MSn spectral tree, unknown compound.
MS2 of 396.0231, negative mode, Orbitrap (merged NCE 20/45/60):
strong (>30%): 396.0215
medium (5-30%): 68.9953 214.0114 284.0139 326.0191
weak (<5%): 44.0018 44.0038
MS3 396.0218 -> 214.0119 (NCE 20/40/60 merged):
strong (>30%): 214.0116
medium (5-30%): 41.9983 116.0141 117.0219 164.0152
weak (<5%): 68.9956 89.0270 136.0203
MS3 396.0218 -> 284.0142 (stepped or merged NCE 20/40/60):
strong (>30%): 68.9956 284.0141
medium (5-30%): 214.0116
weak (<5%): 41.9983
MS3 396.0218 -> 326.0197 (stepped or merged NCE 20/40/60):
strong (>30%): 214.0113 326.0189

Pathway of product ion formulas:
C16H9ClF6NO2- -(C7H6ClF3)-> C9H3F3NO2-
C16H9ClF6NO2- -(CHF3)-> C15H8ClF3NO2-
1. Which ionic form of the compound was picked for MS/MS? [M-H]-
2. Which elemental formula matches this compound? C16H10ClF6NO2
3. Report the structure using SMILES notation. O=C(Nc1ccc(C(O)(C(F)(F)F)C(F)(F)F)cc1)c1ccccc1Cl
